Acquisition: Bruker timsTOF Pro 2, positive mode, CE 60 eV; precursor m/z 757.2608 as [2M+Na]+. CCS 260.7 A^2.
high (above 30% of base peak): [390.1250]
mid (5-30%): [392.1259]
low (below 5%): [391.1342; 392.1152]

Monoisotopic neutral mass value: 367.1354. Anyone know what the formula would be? C20H21N3O2S. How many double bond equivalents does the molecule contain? 12.
